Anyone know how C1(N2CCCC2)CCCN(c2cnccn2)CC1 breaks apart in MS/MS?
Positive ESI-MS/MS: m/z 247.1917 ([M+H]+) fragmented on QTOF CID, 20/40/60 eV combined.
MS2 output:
30-100%: 176.1192 [C10H14N3+] 122.0723 [C6H8N3+]
5-30%: 247.1924 [C14H23N4+] 108.0565 [C5H6N3+] 81.0455 [C4H5N2+]
0-5%: 148.0878 [C8H10N3+] 134.0720 [C7H8N3+] 95.0615 79.0299 [C4H3N2+]
CCS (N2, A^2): 152.7
